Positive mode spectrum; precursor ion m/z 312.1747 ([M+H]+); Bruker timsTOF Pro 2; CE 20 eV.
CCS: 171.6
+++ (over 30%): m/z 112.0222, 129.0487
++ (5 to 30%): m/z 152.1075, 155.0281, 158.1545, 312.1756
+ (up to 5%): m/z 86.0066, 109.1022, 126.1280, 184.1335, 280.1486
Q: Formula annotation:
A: C15H25N3O2S
Q: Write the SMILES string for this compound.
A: COCCC1(CNC(=O)NC(C)c2nccs2)CCCC1
